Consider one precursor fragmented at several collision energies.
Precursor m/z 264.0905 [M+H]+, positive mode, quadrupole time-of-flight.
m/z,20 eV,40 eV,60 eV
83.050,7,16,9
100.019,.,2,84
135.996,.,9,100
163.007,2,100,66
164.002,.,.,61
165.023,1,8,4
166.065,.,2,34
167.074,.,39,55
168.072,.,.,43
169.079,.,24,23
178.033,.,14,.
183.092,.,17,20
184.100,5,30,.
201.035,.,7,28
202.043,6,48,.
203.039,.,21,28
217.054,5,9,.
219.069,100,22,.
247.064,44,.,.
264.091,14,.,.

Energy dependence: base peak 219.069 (C12H12ClN2+) at low CE -> 135.996 (C7H3ClN+) at high CE.
{"formula": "C13H14ClN3O", "smiles": "CC1CN(c2cc(Cl)ccc2C#N)CC1C(N)=O", "name": "(3S,4S)-1-(5-chloro-2-cyanophenyl)-4-methylpyrrolidine-3-carboxamide"}
